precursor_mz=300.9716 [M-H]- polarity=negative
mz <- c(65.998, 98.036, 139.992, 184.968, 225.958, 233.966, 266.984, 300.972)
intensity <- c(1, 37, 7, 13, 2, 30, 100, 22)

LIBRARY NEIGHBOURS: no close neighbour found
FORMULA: C10H8Cl2N4OS
FRAGMENTS: 233.966 C7H6Cl2N3S-, 139.992 C4H2N3OS-, 98.036 C3H4N3O-
SMILES: N#CCC(=O)NNC(=S)Nc1ccc(Cl)c(Cl)c1
NAME: iKIX1
INSTRUMENT: Orbitrap ID-X
COLLISION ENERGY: NCE 15
